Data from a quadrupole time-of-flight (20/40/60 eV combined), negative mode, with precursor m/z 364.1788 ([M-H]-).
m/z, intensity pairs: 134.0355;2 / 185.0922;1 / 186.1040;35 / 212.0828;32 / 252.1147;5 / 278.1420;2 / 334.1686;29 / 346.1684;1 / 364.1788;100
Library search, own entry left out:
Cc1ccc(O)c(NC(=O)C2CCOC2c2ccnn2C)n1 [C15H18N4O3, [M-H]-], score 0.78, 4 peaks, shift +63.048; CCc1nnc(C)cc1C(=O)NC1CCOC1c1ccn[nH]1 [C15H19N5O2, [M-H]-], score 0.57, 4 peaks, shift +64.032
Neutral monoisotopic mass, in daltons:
365.1852
Formulas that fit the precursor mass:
C12H25ClFN9O (+1.7 ppm), C20H23N5O2 (+2.5 ppm), C17H27ClF3N3 (+4.2 ppm), C17H24F5N3 (-8.1 ppm); 41 CHNOPSFCl formulas within 10 ppm
Which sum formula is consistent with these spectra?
C20H23N5O2
For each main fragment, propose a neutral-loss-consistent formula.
334.1686 C19H20N5O-; 212.0828 C12H10N3O-; 186.1040 C11H12N3-
Elucidated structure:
Cc1cc(C)cc(-c2cc(NC(=O)C3CCOC3c3nccn3C)[nH]n2)c1
Identify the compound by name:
(2R,3R)-N-[3-(3,5-dimethylphenyl)-1H-pyrazol-5-yl]-2-(1-methyl-1H-imidazol-2-yl)oxolane-3-carboxamide
